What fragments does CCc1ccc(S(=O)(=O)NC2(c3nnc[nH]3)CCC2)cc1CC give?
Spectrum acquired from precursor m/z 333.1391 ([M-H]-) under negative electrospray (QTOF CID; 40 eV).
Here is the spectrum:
79.982	2	H2NO2S-
93.021	3	C3HN4-
120.057	13	C6H6N3-
148.113	15
173.108	3
197.053	2
212.075	100	C10H14NO2S-
